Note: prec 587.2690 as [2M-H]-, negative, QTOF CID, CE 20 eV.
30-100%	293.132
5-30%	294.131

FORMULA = C15H19FN2O3
